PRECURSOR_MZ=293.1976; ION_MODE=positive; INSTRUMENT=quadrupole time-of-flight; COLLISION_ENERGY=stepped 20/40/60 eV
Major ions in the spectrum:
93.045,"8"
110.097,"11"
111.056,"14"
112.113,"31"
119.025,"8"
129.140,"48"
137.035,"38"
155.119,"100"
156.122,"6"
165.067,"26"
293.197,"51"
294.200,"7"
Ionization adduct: [M+H]+
Based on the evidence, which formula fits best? C15H24N4O2
Which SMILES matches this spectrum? C1CCN(C)CC1CNC(=O)Nc1cccnc1OCC
